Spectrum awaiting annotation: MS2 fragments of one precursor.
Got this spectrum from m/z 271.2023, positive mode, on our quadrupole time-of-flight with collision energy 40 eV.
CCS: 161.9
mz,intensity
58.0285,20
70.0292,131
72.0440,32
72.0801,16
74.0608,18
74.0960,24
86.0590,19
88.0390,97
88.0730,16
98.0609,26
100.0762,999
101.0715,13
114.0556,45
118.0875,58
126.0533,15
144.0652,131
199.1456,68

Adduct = [M+H]+
Neutral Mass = 270.1943
Precursor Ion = C14H27N2O3+
Fragments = 199.1456 C10H19N2O2+; 144.0652 C6H10NO3+; 100.0762 C5H10NO+; 88.0390 C3H6NO2+; 70.0292 C3H4NO+
Diagnostic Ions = 100.0762 = methylene-morpholinium
Formula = C14H26N2O3
Rdbe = 3
Groups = urea; morpholine
Smiles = CC(C)N(C)C(=O)N1CCOC(COCC2CC2)C1
Name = 2-[(cyclopropylmethoxy)methyl]-N-methyl-N-(propan-2-yl)morpholine-4-carboxamide
